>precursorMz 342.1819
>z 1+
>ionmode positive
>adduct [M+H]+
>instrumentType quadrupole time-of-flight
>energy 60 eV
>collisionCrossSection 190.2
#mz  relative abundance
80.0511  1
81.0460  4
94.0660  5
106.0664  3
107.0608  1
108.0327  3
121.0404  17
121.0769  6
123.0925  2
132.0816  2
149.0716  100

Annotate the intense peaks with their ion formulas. 149.0716 C8H9N2O+, 121.0769 C7H9N2+, 121.0404 C6H5N2O+. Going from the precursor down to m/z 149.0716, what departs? C11H15NO2. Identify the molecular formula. C19H23N3O3. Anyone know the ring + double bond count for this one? 10. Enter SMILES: COC(=O)C(C)Cc1ccc(NC(=O)c2cnn3c2CCCC3)cc1.
